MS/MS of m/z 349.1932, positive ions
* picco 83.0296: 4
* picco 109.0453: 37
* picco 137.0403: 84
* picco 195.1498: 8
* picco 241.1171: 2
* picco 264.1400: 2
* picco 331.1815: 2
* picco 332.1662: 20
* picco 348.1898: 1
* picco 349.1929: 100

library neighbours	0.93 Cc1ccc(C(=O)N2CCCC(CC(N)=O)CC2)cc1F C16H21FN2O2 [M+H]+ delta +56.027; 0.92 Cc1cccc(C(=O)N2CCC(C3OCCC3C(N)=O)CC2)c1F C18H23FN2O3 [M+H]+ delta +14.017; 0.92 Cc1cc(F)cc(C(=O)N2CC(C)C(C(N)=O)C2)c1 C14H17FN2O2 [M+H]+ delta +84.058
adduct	[M+H]+
formula	C19H25FN2O3
diagnostic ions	109.0453 = fluorobenzyl
smiles	Cc1cc(F)cc(C(=O)N2CCC(CC3OCCC3C(N)=O)CC2)c1
name	(2R,3R)-2-{[1-(3-fluoro-5-methylbenzoyl)piperidin-4-yl]methyl}oxolane-3-carboxamide
instrument	Bruker timsTOF Pro 2
collision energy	20/40/60 eV combined
ccs	182.2
